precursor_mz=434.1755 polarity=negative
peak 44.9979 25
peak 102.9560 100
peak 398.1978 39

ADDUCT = [M+Cl]-
NEUTRAL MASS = 399.2059
CANDIDATE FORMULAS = C24H25N5O (+0.5 ppm), C20H30FNO6 (+1.0 ppm), C23H30ClN3O (-4.1 ppm); 33 CHNOPSFCl formulas within 5 ppm
FORMULA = C24H25N5O
FRAGMENTS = 398.1978 C24H24N5O-
GROUPS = aniline nitrogen, benzene ring, morpholine, imidazole
SMILES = Cc1cc(C)cc(Nc2c(-c3ccc(N4CCOCC4)cc3)nc3cnccn23)c1
NAME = N-(3,5-DIMETHYLPHENYL)-2-[4-(MORPHOLIN-4-YL)PHENYL]IMIDAZO[1,2-A]PYRAZIN-3-AMINE
INSTRUMENT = Orbitrap ID-X, MSn scans merged into one pseudo-MS2
COLLISION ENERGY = stepped or merged NCE 15/20/40/60
